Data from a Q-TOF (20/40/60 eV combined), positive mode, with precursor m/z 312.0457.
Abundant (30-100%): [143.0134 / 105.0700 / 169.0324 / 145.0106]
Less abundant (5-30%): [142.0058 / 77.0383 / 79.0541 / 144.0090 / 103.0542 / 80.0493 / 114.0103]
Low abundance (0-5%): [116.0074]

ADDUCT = [M+H]+
FORMULA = C14H14ClNO3S
SMILES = Cc1ccc(S(=O)(=O)Nc2cc(Cl)ccc2O)cc1C
